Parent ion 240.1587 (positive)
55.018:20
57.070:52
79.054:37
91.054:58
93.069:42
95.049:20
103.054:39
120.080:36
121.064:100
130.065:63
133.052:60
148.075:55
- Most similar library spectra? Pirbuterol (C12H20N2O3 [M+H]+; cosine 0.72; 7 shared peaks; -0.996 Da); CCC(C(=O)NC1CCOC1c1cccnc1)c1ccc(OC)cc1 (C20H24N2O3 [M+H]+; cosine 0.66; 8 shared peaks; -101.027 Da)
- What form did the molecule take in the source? [M+H]+
- Possible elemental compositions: C7H22N5O2P (+1.3 ppm), C11H23F2NS (-2.1 ppm), C13H21NO3 (-3.0 ppm); 5 CHNOPSFCl formulas within 5 ppm
- Write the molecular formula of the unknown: C13H21NO3
- Formula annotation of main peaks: 148.075 C9H10NO+; 133.052 C8H7NO+; 130.065 C9H8N+; 121.064 C8H9O+; 103.054 C8H7+; 93.069 C7H9+; 91.054 C7H7+; 57.070 C4H9+
- What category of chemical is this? Benzenoids > Benzene and substituted derivatives > Benzyl alcohols
- Write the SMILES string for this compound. CC(C)(C)NCC(O)c1ccc(O)c(CO)c1
- Give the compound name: Salbutamol
- Which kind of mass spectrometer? Orbitrap ID-X
- Collision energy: 60% (normalized)
